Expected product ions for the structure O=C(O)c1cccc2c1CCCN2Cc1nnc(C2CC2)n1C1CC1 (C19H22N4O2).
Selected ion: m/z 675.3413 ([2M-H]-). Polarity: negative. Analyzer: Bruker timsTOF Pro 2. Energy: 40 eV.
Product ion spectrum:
high: 337.168 [C19H21N4O2-]
mid: 253.147 [C15H17N4-]
low: 293.178 [C18H21N4-]
Collision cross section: 254.0
